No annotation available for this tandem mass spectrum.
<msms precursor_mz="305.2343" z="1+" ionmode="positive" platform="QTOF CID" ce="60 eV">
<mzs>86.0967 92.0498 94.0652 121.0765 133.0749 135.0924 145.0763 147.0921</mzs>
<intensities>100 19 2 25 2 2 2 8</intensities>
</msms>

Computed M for [M+H]+: 305.2343 - 1.0073 = 304.2270
Even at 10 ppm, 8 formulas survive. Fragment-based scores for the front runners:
C14H29FN4O2 -1.4 ppm, 64%
C17H28N4O +2.3 ppm, 100%
C15H33N2O2P -3.1 ppm, 63%
C10H25FN10 +7.4 ppm, 64%
The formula C17H28N4O best accounts for the observed fragments, at +2.3 ppm and RDBE 6.
Fragment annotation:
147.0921 C9H11N2+, loss of C8H18N2O
121.0765 C7H9N2+, loss of C10H20N2O
92.0498 C6H6N+, loss of C11H23N3O
86.0967 C5H12N+, loss of C12H17N3O
Hence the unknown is CCN(CC)CC(=O)NC1CCN(c2ccc(C)cn2)CC1, corresponding to C17H28N4O.
